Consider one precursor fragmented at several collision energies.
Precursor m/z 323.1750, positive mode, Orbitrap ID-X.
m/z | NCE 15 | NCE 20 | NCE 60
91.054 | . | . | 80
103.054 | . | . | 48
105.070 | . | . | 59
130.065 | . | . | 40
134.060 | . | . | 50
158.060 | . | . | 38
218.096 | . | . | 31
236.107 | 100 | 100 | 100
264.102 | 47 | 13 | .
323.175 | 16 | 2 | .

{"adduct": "[M+H]+", "fragments": "264.102 C17H14NO2+; 236.107 C16H14NO+; 218.096 C16H12N+; 158.060 C10H8NO+; 134.060 C8H8NO+; 130.065 C9H8N+; 105.070 C8H9+; 103.054 C8H7+", "formula": "C20H22N2O2", "class": "Organic acids and derivatives > Carboxylic acids and derivatives > Amino acids, peptides, and analogues", "smiles": "CC(C)NC(=O)C(Cc1ccccc1)N1Cc2ccccc2C1=O"}
